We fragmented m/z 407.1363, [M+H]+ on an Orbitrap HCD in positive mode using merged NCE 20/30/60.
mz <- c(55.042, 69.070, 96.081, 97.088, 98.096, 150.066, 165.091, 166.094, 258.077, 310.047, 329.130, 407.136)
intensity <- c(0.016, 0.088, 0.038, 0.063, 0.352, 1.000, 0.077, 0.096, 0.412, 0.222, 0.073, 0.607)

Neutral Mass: 406.1286
Formula: C16H21F3N4O3S
Rdbe: 7
Smiles: C1(COc2ccc3nc(C)cn3n2)CCN(S(=O)(=O)CCC(F)(F)F)CC1
